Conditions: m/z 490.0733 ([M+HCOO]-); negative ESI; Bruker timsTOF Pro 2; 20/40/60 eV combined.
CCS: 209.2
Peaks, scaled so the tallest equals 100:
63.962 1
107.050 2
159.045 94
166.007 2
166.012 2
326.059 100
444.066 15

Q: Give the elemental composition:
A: C22H20ClNO5S
Q: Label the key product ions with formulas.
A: 444.066 C22H19ClNO5S-, 326.059 C18H13ClNO3-, 159.045 C10H7O2-
Q: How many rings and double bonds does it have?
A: 13
Q: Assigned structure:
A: Cc1ccc2c(=O)cc(C(=O)N(Cc3ccccc3Cl)C3CCS(=O)(=O)C3)oc2c1
Q: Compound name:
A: N-[(2-chlorophenyl)methyl]-N-(1,1-dioxo-1lambda6-thiolan-3-yl)-7-methyl-4-oxo-4H-chromene-2-carboxamide
